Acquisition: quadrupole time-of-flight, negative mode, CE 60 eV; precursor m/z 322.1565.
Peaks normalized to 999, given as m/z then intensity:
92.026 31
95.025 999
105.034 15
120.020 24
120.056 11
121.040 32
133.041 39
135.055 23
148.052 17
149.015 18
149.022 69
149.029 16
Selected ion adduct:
[M-H]-
Molecular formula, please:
C19H21N3O2
Name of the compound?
N-cyclopropyl-N-[3-(2-methylphenyl)cyclobutyl]-6-oxo-1,6-dihydropyridazine-3-carboxamide
Structure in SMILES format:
Cc1ccccc1C1CC(N(C(=O)c2ccc(=O)[nH]n2)C2CC2)C1
